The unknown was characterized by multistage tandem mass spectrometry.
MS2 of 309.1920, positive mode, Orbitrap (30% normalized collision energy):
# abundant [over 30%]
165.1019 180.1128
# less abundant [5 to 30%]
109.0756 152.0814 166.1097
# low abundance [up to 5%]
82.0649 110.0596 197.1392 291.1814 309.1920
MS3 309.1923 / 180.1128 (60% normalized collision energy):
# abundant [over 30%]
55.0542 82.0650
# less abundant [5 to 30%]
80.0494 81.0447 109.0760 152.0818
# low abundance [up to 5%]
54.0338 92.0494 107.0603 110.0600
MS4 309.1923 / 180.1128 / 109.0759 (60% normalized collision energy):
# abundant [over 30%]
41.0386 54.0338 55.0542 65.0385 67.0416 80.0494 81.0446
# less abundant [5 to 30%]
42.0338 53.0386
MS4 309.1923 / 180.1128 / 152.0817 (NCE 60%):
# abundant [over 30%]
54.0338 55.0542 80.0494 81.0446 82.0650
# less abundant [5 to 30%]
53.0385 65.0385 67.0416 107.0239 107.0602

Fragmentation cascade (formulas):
C15H25N4O3+, minus C6H11NO2 gives C9H14N3O+, minus C3H5NO gives C6H9N2+
C15H25N4O3+, minus C6H11NO2 gives C9H14N3O+, minus C2H4 gives C7H10N3O+
1. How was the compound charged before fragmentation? [M+H]+
2. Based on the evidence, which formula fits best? C15H24N4O3
3. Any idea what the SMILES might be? CCNC(=O)N1CCCCC1c1nnc(C2CCOCC2)o1
